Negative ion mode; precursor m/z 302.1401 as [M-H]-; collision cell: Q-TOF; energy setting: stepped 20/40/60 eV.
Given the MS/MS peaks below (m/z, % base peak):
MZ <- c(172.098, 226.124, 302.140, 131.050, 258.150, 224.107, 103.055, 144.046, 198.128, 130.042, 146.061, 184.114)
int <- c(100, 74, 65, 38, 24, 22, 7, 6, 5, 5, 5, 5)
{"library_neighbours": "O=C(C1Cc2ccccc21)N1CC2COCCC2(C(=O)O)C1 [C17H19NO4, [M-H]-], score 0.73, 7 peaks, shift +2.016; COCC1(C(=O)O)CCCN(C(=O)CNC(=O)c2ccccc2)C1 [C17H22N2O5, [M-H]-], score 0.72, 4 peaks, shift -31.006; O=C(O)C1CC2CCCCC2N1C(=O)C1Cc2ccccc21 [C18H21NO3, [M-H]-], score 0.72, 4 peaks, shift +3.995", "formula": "C17H21NO4", "smiles": "COCC1(C(=O)O)CCCN(C(=O)C2Cc3ccccc32)C1"}
